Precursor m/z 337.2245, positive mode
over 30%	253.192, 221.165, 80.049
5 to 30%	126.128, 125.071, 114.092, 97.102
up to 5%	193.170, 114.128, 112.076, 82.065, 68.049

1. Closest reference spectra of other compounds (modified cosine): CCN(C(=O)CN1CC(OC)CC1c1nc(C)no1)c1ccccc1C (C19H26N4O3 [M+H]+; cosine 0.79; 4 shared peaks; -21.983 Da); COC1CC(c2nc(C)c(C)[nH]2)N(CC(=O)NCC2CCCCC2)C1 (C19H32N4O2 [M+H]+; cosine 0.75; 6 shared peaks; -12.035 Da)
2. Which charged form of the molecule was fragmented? [M+H]+
3. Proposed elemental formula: C17H28N4O3
4. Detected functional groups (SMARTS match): amide; methoxy; tertiary amine; pyrrolidine
5. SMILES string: COC1CC(c2nnc(C)o2)N(CC(=O)NCC2CCCCC2)C1
6. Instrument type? Bruker timsTOF Pro 2
7. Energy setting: 40 eV
8. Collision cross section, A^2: 189.1
